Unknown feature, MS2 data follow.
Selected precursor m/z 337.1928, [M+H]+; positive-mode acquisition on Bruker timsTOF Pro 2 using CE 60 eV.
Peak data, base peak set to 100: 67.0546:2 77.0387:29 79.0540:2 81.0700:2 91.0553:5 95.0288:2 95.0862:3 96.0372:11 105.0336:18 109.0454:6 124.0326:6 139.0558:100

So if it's [M+H]+, the molecule itself is 337.1928 - 1.0073 = 336.1855 Da.
Mass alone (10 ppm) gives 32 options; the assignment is C18H25FN2O3, error +1.8 ppm, RDBE 7.
Assigned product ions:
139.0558 C8H8FO+, loss of C10H18N2O2
109.0454 C7H6F+, loss of C11H20N2O3; fluorobenzyl
105.0336 C7H5O+, loss of C11H21FN2O2
96.0372 C6H5F+, loss of C12H21N2O3
77.0387 C6H5+, loss of C12H21FN2O3; phenyl
Everything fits N-[(3-fluoro-4-methoxyphenyl)methyl]-3-(oxan-4-yl)pyrrolidine-1-carboxamide, C18H25FN2O3, SMILES C1CN(C(=O)NCc2ccc(OC)c(F)c2)CC1C1CCOCC1.
